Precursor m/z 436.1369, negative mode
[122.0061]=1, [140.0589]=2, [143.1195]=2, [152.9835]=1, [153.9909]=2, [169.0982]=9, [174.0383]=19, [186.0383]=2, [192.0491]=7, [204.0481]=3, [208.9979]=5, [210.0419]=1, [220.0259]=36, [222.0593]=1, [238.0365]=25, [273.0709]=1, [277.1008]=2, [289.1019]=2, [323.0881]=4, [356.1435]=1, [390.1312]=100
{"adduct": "[M+HCOO]-", "neutral_mass": "391.1388", "candidate_formulas": "C19H25N3O2S2 (-0.3 ppm), C12H28ClFN5O2PS (+3.3 ppm), C10H24F2N7O3PS (+5.1 ppm), C20H15F2N7 (+7.7 ppm); 120 CHNOPSFCl formulas within 10 ppm", "formula": "C19H25N3O2S2", "rdbe": "9", "smiles": "CCN(CC(=O)NC(C)C)C(=O)c1c(-n2cccc2)sc2c1CCSC2", "instrument": "Bruker timsTOF Pro 2", "collision_energy": "20/40/60 eV combined", "ccs": "195.8"}
